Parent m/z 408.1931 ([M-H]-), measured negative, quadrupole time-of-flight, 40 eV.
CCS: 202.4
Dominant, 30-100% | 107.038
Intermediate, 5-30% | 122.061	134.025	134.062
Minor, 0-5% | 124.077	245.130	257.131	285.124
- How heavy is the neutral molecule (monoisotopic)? 409.2002
- Assign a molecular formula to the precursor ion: C23H26N3O4-
- List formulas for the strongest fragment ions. 245.130 C14H17N2O2-, 134.062 C8H8NO-, 134.025 C7H4NO2-, 122.061 C7H8NO-, 107.038 C6H5NO-
- Deduce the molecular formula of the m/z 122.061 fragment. C7H8NO-
- Seeing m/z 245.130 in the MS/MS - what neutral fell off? C9H9NO2
- What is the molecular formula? C23H27N3O4
- rdbe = 12
- Detected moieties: amide, methoxy, tertiary amine, benzene ring, piperidine
- Which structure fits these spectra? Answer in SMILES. COc1ccccc1NC(=O)CN1CCCCC1C(=O)Nc1ccc2c(c1)CCO2
